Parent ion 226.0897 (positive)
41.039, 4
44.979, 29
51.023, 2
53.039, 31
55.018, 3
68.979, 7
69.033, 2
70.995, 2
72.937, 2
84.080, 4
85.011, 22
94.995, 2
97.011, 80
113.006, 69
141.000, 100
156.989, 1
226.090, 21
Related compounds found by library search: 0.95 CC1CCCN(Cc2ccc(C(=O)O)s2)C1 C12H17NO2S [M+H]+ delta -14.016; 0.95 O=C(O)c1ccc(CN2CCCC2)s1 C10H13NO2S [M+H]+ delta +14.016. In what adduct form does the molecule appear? [M+H]+. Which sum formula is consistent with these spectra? C11H15NO2S. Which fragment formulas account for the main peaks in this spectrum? 141.000 C6H5O2S+; 113.006 C5H5OS+; 97.011 C5H5S+; 85.011 C4H5S+; 53.039 C4H5+. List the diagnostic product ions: 84.080 = tetrahydropyridinium (piperidine type). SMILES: O=C(O)c1ccc(CN2CCCCC2)s1. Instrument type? Orbitrap ID-X, MSn scans merged into one pseudo-MS2. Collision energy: stepped or merged NCE 20/30/40/60.
